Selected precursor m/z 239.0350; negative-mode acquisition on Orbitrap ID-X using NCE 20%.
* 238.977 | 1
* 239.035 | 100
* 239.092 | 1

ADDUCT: [M-H]-
CANDIDATE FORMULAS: C14H8O4 (+0.1 ppm), C12H10F2OS (+1.0 ppm), C7H14ClN2O3P (-3.3 ppm), C9H9ClN4O2 (+3.6 ppm); 12 CHNOPSFCl formulas within 5 ppm
FORMULA: C14H8O4
